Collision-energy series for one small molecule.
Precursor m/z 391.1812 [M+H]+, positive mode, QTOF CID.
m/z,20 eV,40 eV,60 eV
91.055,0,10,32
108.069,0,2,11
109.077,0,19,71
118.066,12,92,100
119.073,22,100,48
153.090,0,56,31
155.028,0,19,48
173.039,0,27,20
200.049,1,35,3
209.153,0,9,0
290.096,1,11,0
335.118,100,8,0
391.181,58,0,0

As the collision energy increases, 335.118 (C15H19N4O3S+) gives way to 118.066 (C8H8N+) as the dominant ion.
FORMULA: C19H26N4O3S
SMILES: Cc1nn(CC(=O)NC(C)(C)C)c(C)c1S(=O)(=O)N1CCc2ccccc21
NAME: N-tert-butyl-2-[4-(2,3-dihydro-1H-indole-1-sulfonyl)-3,5-dimethyl-1H-pyrazol-1-yl]acetamide
